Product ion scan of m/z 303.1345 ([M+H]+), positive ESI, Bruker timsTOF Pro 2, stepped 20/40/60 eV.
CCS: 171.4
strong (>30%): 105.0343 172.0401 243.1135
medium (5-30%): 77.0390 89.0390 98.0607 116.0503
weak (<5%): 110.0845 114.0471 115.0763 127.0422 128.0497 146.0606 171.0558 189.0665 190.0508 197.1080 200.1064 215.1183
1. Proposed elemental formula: C16H18N2O4
2. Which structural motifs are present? ester, amide, methoxy, benzene ring
3. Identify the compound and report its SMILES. CCC(C)(NC(=O)c1cc(-c2ccccc2)on1)C(=O)OC
4. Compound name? methyl 2-methyl-2-[(5-phenyl-1,2-oxazol-3-yl)formamido]butanoate
